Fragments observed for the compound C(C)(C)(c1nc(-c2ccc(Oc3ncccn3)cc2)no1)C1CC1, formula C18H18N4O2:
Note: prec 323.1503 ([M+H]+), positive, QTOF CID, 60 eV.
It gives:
mass=102.034 | i=13
mass=116.050 | i=12
mass=128.050 | i=9
mass=129.051 | i=15
mass=130.066 | i=10
mass=142.055 | i=8
mass=143.061 | i=8
mass=155.061 | i=100
mass=170.072 | i=26
mass=171.057 | i=52
mass=198.067 | i=23
mass=214.062 | i=10
